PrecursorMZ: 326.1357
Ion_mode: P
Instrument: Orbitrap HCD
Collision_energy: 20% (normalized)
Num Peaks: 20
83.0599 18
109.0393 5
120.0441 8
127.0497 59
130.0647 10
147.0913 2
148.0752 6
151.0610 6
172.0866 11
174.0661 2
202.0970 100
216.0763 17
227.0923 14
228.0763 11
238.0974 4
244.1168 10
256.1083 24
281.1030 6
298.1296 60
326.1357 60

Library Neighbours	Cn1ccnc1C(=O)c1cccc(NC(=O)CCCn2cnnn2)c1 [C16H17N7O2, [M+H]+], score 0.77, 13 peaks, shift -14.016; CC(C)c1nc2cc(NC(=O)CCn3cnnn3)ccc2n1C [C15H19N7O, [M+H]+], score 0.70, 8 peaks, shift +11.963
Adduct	[M+H]+
Formula	C15H15N7O2
Groups	amide, ketone, benzene ring, imidazole
Smiles	Cn1ccnc1C(=O)c1ccc(NC(=O)CCn2cnnn2)cc1
